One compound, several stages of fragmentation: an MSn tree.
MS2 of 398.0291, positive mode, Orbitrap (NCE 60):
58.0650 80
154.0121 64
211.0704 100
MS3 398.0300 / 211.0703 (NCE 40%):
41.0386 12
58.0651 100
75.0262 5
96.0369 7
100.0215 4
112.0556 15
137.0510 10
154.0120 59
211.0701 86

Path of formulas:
C17H15Cl2FN3OS+, minus C7H3Cl2NO gives C10H12FN2S+
Adduct: [M+H]+
Formula: C17H14Cl2FN3OS
Smiles: N(=C1SC(C)CN1C(=O)Nc1ccc(Cl)c(Cl)c1)c1ccc(F)cc1
Name: JR-AB2-011
